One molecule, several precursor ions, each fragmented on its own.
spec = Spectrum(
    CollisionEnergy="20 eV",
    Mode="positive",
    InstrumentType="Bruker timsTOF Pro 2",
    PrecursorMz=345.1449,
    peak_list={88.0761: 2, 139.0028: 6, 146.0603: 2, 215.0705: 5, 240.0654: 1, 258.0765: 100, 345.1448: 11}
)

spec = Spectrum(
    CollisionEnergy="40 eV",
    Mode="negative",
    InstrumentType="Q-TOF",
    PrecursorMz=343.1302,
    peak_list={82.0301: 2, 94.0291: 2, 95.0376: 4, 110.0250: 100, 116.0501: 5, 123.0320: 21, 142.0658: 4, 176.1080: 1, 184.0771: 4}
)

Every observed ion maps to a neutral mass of 344.1376 from 345.1449 as [M+H]+, 344.1375 from 343.1302 as [M-H]-.
Deduce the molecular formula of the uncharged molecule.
C18H20N2O5
Annotated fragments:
from the [M-H]- precursor, 184.0771 C12H10NO-, 142.0658 C10H8N-, 116.0501 C8H6N-, 110.0250 C5H4NO2-, 95.0376 C5H5NO-
Best-matching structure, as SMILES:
O=C(O)c1coc(C(=O)NCC(c2ccccc2)N2CCOCC2)c1
